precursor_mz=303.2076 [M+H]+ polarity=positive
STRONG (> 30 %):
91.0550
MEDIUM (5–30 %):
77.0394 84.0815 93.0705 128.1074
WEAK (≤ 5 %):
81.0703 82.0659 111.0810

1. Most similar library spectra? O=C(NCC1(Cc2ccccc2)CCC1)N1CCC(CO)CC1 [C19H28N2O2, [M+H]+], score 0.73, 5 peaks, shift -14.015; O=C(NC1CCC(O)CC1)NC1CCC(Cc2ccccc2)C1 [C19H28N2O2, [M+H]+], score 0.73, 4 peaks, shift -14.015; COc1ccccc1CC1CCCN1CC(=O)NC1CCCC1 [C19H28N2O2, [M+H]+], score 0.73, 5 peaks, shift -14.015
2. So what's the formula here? C18H26N2O2
3. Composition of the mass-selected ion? C18H27N2O2+
4. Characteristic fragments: 91.0550 = benzyl/tropylium; 84.0815 = tetrahydropyridinium (piperidine type); 77.0394 = phenyl
5. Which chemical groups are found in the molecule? alcohol, urea, benzene ring, piperidine, pyrrolidine
6. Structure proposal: CCC(Cc1ccccc1)NC(=O)N1C2CCC1CC(O)C2
7. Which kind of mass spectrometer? Bruker timsTOF Pro 2
8. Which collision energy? 60 eV
9. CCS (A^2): 170.0
